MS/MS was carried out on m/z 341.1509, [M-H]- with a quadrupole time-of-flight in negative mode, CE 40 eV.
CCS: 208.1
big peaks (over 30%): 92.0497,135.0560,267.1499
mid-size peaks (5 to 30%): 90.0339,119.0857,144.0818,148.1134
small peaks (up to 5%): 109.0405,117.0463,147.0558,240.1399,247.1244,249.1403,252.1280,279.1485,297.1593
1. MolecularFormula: C19H22N2O4
2. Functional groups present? carboxylic acid; amide; alcohol; benzene ring; pyridine
3. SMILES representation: Cc1cc(C)c(C(CO)NC(=O)c2ccc(C(=O)O)c(C)n2)c(C)c1
